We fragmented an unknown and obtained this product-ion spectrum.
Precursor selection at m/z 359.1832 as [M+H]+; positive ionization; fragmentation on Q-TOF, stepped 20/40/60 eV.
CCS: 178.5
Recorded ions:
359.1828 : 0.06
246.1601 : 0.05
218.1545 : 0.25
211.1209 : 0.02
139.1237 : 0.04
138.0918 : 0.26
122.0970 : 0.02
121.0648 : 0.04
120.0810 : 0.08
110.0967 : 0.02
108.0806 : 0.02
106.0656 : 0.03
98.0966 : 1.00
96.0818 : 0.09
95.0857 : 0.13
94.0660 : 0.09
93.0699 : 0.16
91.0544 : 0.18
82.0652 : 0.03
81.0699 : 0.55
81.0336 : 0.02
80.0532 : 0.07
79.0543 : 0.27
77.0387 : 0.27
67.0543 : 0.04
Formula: C17H22N6O3
Smiles: C#CCCC1(CCC(=O)NC2CCCCC2n2cc(C(=O)O)nn2)N=N1
